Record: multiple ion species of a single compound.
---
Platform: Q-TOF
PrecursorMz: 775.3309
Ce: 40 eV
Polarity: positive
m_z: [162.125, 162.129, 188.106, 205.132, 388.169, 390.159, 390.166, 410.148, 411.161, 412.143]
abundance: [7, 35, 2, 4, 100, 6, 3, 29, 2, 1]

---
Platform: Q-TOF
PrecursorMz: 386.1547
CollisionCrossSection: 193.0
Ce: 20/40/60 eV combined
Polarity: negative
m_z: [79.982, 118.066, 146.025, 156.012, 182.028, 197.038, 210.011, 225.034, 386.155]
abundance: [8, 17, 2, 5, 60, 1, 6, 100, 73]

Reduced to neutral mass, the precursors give 387.1618 from 775.3309 as [2M+H]+; 387.1620 from 386.1547 as [M-H]-.
1. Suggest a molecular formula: C20H25N3O3S
2. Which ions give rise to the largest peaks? from the [M-H]- precursor, 225.034 C9H9N2O3S-, 182.028 C8H8NO2S-, 156.012 C6H6NO2S-, 118.066 C8H8N-, 79.982 H2NO2S-
3. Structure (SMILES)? CC(NC(=O)N1CCC(c2ccccc2)CC1)c1cccc(S(N)(=O)=O)c1
